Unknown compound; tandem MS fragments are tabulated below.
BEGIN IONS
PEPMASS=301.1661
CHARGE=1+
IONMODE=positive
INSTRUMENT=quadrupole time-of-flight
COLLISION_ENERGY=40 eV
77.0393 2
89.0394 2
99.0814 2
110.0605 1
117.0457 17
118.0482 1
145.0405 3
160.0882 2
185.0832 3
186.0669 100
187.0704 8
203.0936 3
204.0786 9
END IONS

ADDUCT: [M+H]+
FORMULA: C16H20N4O2
SMILES: C1(COC)(NC(=O)c2nc(C)n(-c3ccccc3)n2)CCC1
NAME: N-[1-(methoxymethyl)cyclobutyl]-5-methyl-1-phenyl-1H-1,2,4-triazole-3-carboxamide
